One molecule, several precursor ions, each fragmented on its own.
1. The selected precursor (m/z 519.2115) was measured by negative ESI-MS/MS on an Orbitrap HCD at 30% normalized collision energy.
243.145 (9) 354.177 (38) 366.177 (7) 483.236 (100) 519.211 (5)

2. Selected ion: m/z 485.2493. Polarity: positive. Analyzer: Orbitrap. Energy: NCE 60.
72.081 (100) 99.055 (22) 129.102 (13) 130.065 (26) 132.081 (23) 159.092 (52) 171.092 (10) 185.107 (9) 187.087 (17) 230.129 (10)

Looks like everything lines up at 484.2421 from 519.2115 as [M+Cl]-, 484.2420 from 485.2493 as [M+H]+ neutral.
formula	C24H32N6O5
fragments	from the [M+Cl]- precursor, 483.236 C24H31N6O5-, 366.177 C16H24N5O5-, 354.177 C15H24N5O5-
class	Organic acids and derivatives / Carboxylic acids and derivatives
smiles	CC1NC(=O)C(Cc2c[nH]c3ccccc23)NC(=O)C(C)NC(=O)C(C(C)C)NC(=O)CNC1=O
name	Segetalin b
reported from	Gypsophila vaccaria
